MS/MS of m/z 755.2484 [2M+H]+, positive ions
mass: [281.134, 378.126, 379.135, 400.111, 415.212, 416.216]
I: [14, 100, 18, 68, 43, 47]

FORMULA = C21H19N3O2S
INSTRUMENT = Bruker timsTOF Pro 2
COLLISION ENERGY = 20 eV
CCS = 260.8
